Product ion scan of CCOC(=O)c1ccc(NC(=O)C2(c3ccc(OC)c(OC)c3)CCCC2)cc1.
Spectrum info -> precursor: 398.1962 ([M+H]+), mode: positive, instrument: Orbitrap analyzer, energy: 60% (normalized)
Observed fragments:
67.054 -> 0.22
92.049 -> 0.05
95.049 -> 0.09
120.044 -> 0.04
124.052 -> 0.06
136.052 -> 0.06
139.075 -> 0.07
151.075 -> 1.00
164.070 -> 0.10
164.084 -> 0.08
192.065 -> 0.04
205.122 -> 0.29
